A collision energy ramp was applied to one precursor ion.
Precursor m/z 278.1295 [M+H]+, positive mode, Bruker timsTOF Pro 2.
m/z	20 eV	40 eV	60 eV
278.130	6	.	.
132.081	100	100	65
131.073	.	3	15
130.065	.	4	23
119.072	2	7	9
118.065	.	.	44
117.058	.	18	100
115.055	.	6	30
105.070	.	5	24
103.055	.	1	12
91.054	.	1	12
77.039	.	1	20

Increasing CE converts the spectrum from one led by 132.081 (C9H10N+) to one led by 117.058 (C8H7N+).
fragments: 132.081 C9H10N+, 131.073 C9H9N+, 130.065 C9H8N+, 118.065 C8H8N+, 117.058 C8H7N+, 115.055 C9H7+, 105.070 C8H9+, 103.055 C8H7+
formula: C17H15N3O
smiles: N#Cc1cccc(NC(=O)CN2CCc3ccccc32)c1
